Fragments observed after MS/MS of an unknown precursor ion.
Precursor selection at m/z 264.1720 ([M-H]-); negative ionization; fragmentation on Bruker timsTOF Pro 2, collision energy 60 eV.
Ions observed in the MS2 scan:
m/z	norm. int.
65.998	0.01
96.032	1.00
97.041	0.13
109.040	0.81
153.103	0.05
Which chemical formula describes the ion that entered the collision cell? C14H22N3O2-. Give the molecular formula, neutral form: C14H23N3O2. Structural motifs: amide, pyrazole. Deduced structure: CC(C)Cn1[nH]c(CC(=O)NC2CCCC2)cc1=O.
